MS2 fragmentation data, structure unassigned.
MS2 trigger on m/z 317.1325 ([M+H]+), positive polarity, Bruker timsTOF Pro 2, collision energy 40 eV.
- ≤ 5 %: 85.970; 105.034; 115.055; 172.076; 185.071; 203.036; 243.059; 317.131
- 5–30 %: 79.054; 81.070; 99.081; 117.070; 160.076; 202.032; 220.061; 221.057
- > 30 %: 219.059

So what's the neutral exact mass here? 316.1245
What's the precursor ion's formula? C17H21N2O2S+
Identify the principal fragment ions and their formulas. 219.059 C11H11N2OS+; 202.032 C11H8NOS+; 99.081 C6H11O+; 81.070 C6H9+; 79.054 C6H7+
What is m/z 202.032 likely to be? C11H8NOS+
Proposed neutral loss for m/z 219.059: C6H10O
Chemical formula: C17H20N2O2S
Double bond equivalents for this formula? 9
Which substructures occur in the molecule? thioether, benzene ring, pyrimidine
Structural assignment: Cc1c(-c2ccccc2)[nH]c(SCC2CCCCO2)nc1=O
Name: 5-methyl-2-{[(oxan-2-yl)methyl]sulfanyl}-6-phenyl-1,4-dihydropyrimidin-4-one
